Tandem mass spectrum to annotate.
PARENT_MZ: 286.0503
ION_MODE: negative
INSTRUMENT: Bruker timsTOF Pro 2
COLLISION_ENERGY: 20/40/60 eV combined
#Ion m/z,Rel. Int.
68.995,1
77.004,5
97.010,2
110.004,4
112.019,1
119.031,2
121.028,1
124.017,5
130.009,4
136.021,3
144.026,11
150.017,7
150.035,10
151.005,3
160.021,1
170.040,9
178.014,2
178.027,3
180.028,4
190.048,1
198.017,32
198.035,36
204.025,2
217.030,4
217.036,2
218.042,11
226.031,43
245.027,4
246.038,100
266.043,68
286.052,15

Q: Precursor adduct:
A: [M-H]-
Q: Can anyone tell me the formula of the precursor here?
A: C13H8F4NO2-
Q: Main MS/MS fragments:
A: 266.043 C13H7F3NO2-; 246.038 C13H6F2NO2-; 226.031 C13H5FNO2-; 198.035 C12H5FNO-; 198.017 C9H3F3NO-
Q: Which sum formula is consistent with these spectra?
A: C13H9F4NO2
Q: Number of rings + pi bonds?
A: 8
Q: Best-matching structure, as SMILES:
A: O=C(NC(c1ccc(F)cc1)C(F)(F)F)c1ccco1
Q: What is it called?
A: N-[2,2,2-trifluoro-1-(4-fluorophenyl)ethyl]furan-2-carboxamide
